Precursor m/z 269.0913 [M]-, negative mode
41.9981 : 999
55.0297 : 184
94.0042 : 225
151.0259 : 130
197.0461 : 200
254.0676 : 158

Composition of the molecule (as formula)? C13H11N5O2. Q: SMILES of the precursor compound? Cn1nc(-c2ccccc2)nc2c(=O)n(C)c(=O)nc1-2. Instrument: Orbitrap ID-X. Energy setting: NCE 60.
